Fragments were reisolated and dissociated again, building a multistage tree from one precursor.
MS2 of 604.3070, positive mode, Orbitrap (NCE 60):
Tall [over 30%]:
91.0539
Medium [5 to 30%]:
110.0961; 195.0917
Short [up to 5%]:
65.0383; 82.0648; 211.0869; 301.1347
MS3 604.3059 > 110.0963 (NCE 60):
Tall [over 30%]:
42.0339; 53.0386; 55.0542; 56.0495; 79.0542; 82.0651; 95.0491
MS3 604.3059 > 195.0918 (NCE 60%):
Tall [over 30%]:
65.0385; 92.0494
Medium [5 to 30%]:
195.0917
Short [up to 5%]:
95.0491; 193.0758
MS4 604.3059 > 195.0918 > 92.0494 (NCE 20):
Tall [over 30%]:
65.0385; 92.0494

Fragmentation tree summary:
C40H38N5O+ -(C33H26N4O)-> C7H12N+
C40H38N5O+ -(C27H27N3O)-> C13H11N2+
The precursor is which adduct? [M+H]+. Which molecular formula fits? C40H37N5O. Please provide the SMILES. c1ccc(Cn2c(-c3ccc(OCC(C4CCNCC4)n4c(-c5ccccc5)nc5ccccc54)cc3)nc3ccccc32)cc1. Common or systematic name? Deltarasin.
